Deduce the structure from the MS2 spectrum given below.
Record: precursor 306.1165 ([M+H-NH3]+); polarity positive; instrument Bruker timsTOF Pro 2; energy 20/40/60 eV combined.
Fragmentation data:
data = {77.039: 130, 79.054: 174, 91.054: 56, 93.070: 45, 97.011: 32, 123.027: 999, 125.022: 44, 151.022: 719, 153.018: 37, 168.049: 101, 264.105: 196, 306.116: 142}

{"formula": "C16H22N2O3S", "groups": "amide, thiophene", "name": "3-[(3-cyclopropylthiophen-2-yl)formamido]-3-(oxan-4-yl)propanamide", "smiles": "NC(=O)CC(NC(=O)c1sccc1C1CC1)C1CCOCC1"}
